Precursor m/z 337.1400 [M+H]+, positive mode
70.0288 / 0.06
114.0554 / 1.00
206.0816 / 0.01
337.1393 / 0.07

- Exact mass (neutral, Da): 336.1321
- Chemical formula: C16H20N2O6
- Compound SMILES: O=C(Oc1ccccc1OC(=O)N1CCOCC1)N1CCOCC1
- MS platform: Bruker timsTOF Pro 2
- Energy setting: 20 eV
- CCS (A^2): 175.4
